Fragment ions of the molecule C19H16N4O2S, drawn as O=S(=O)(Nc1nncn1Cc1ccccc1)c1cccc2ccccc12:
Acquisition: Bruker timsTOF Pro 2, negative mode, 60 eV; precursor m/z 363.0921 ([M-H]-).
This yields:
strong (>30%): 167.061 127.055
medium (5-30%): 231.024 207.067 143.050
weak (<5%): 271.030 191.016 103.969
